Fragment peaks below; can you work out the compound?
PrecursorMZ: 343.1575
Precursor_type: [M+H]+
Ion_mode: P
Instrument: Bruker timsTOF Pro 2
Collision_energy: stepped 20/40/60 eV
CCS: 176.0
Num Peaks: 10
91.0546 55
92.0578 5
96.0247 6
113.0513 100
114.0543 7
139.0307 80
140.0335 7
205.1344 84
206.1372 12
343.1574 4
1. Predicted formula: C18H19FN4O2
2. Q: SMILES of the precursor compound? O=C(NCC1CC(=O)N(Cc2ccccc2)C1)Nc1ccncc1F
